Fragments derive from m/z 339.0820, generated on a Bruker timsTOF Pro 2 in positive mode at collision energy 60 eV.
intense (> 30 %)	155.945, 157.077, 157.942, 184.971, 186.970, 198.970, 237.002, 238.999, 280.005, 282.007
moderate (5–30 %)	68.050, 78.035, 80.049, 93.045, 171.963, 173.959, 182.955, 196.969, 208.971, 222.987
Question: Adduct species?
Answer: [M+H]+
Question: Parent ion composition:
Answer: C14H20BrN4O+
Question: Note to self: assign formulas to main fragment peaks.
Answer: 184.971 C6H6BrN2+, 157.077 C10H9N2+, 155.945 C5H3BrN+
Question: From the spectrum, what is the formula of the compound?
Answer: C14H19BrN4O
Question: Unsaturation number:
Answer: 7
Question: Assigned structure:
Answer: CC(C)N1C(=O)NC2CN(c3ncccc3Br)CCC21
